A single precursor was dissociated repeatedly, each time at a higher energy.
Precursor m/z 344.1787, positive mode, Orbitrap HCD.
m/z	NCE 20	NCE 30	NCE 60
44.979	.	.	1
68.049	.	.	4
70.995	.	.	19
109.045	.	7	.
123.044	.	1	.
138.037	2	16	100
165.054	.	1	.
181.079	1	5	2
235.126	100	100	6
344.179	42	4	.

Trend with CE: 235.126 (C13H19N2S+) dominant early, 138.037 (C7H8NS+) dominant late.
Question: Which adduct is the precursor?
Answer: [M+H]+
Question: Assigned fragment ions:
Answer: 235.126 C13H19N2S+, 138.037 C7H8NS+
Question: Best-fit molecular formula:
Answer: C19H25N3OS
Question: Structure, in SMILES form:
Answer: C1(c2nc(CN3CCCC(COc4cccc(C)n4)C3)cs2)CC1
